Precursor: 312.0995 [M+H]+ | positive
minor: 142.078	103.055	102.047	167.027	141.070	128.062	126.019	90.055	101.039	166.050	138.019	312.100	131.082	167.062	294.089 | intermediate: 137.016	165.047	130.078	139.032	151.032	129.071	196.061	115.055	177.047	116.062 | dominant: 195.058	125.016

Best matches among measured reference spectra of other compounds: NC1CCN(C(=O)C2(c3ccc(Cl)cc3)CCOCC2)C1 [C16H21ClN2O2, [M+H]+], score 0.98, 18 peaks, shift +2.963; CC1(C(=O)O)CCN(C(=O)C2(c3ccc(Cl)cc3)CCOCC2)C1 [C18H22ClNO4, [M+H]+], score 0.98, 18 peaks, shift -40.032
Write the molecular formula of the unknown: C15H18ClNO4
Fragment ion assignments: 195.058 C11H12ClO+, 165.047 C10H10Cl+, 151.032 C9H8Cl+, 139.032 C8H8Cl+, 137.016 C8H6Cl+, 130.078 C10H10+, 129.071 C10H9+, 125.016 C7H6Cl+
Substructure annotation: carboxylic acid; amide; benzene ring; aryl chloride
Top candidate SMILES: O1CCC(C(=O)N(C)CC(=O)O)(c2ccc(Cl)cc2)CC1
Instrument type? Bruker timsTOF Pro 2
Collision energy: stepped 20/40/60 eV
CCS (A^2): 165.3
